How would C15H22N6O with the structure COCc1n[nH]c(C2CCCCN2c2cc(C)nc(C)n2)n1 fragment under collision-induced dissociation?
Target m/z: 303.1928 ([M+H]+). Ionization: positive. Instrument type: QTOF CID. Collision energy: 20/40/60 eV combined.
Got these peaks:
107.061 / 3 C6H7N2+; 108.068 / 3 C6H8N2+; 124.087 / 3 C6H10N3+; 136.088 / 6 C7H10N3+
148.087 / 4 C8H10N3+; 150.103 / 2 C8H12N3+; 160.088 / 5 C9H10N3+; 162.104 / 6 C9H12N3+
176.119 / 5 C10H14N3+; 190.135 / 11 C11H16N3+; 202.134 / 3; 217.145 / 34
243.161 / 9; 303.194 / 100 C15H23N6O+
